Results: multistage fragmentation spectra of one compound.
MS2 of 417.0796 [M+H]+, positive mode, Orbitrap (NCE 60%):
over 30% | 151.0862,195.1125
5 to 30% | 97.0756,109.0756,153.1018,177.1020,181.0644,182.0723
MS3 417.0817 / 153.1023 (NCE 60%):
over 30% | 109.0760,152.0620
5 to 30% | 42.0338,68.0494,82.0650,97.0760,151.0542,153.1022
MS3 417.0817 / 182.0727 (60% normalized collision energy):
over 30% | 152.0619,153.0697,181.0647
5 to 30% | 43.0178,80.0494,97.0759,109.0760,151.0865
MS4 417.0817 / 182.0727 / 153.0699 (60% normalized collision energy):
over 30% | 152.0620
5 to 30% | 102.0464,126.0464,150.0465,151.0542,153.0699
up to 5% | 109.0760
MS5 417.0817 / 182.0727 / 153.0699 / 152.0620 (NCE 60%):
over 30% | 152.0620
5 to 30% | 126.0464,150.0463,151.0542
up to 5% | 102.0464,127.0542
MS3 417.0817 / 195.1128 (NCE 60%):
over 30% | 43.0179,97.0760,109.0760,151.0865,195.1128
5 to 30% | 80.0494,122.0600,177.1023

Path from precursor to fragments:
C20H22BrN2O3+, minus C12H9BrO2 gives C8H13N2O+
C20H22BrN2O3+, minus C7H12BrN2O2 gives C13H10O+, minus CHO gives C12H9+, minus H gives C12H8+
C20H22BrN2O3+, minus C10H7BrO gives C10H15N2O2+
Molecular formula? C20H21BrN2O3
Structure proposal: CC(=O)c1c(C)nn(CC(O)COc2ccc3cc(Br)ccc3c2)c1C
